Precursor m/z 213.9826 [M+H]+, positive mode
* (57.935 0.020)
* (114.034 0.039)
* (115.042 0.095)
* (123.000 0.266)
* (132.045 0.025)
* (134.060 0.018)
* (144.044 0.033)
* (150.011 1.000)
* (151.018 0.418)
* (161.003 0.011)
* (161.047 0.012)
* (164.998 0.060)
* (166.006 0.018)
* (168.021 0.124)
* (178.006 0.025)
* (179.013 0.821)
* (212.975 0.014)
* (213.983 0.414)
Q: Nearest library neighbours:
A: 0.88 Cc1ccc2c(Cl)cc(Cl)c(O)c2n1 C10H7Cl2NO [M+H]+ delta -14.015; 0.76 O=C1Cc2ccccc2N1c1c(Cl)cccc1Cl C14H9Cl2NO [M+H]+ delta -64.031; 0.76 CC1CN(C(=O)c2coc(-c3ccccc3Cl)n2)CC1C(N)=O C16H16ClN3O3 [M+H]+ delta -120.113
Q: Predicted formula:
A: C9H5Cl2NO
Q: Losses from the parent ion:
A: Cl (a chlorine radical) to 179.013
Q: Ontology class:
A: Haloquinolines
Q: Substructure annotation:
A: phenol, benzene ring, pyridine, aryl chloride
Q: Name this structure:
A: chloroxine
Q: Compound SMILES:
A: Oc1c(Cl)cc(Cl)c2cccnc12
Q: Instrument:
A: Orbitrap ID-X
Q: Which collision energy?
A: NCE 60%
